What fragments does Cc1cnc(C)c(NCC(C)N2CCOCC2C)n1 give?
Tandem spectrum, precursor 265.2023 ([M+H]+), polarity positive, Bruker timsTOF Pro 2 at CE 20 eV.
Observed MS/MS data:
265.203 24 C14H25N4O+
164.119 100 C9H14N3+
142.123 12 C8H16NO+
128.107 6 C7H14NO+
